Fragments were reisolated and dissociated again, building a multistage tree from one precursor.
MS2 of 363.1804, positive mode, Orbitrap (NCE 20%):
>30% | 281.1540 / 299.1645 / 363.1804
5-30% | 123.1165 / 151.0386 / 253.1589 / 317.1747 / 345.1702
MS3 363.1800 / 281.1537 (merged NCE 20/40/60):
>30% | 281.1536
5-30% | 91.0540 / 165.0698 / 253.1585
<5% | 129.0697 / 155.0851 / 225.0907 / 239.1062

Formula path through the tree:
C20H27O6+, minus CH6O4 gives C19H21O2+
1. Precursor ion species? [M+H]+
2. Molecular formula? C20H26O6
3. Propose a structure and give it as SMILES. C=C1C(=O)C23C(=O)OC4CCC(C)(C)C5C(O)OCC45C2CCC1C3O
4. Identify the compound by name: Enmein, 13-deoxy-19-hydroxy-, (19R)-
